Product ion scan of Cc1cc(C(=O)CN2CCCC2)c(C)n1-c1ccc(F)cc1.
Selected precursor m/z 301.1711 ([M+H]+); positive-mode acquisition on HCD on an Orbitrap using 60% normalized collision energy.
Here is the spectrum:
S (> 30 %) | 84.080 [C5H10N+]
M (5–30 %) | 202.103 [C13H13FN+]
W (≤ 5 %) | 42.034 [C2H4N+] / 55.054 [C4H7+] / 188.087 [C12H11FN+]
